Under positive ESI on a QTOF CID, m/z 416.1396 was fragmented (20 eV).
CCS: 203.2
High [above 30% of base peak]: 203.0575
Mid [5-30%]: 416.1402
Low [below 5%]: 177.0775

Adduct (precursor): [M+H]+. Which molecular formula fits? C19H21N5O4S. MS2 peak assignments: 203.0575 C9H7N4O2+. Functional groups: amide, sulfone, benzene ring, pyrazole. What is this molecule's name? N-[1-(benzenesulfonyl)butan-2-yl]-5-methyl-1-(6-oxo-1,6-dihydropyridazin-3-yl)-1H-pyrazole-4-carboxamide. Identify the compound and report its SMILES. CCC(CS(=O)(=O)c1ccccc1)NC(=O)c1cnn(-c2ccc(=O)[nH]n2)c1C.
